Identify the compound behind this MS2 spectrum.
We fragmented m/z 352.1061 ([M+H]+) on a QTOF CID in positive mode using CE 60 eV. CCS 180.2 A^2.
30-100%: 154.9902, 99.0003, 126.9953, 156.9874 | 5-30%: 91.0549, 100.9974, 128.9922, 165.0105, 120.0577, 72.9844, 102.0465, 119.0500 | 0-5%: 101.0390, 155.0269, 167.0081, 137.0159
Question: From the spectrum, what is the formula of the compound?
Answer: C16H18ClN3O4
Question: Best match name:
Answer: (3R,5R)-1-(4-chloro-2-ethoxybenzoyl)-5-(3-methyl-1,2,4-oxadiazol-5-yl)pyrrolidin-3-ol
Question: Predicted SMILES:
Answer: CCOc1cc(Cl)ccc1C(=O)N1CC(O)CC1c1nc(C)no1
